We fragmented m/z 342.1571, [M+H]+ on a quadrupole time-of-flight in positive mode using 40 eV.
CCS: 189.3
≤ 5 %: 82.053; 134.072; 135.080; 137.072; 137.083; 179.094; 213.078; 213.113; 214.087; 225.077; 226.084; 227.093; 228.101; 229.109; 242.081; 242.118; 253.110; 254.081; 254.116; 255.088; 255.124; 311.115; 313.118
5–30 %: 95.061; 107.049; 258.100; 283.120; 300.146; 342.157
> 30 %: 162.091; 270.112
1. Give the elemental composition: C17H19N5O3
2. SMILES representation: CCCc1cc(Oc2ccc(OCC(=O)NC)cc2)n2ncnc2n1
